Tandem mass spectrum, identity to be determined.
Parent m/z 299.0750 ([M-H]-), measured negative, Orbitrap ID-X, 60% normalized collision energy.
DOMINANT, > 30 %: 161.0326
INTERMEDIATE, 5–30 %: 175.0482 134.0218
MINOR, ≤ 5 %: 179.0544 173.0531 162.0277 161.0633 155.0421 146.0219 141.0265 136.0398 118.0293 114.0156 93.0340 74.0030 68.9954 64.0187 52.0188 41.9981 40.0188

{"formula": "C12H11F3N4O2", "smiles": "CN(CCC#N)C(=O)C(=O)Nc1cc(C(F)(F)F)ccn1"}
